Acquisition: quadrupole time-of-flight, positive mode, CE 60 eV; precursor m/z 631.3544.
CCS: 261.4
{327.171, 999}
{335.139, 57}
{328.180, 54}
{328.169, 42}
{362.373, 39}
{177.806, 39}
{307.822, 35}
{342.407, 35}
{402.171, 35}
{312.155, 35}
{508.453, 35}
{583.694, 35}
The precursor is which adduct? [2M+Na]+. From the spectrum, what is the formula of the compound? C14H28N2O3S. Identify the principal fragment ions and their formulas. 327.171 C14H28N2NaO3S+.
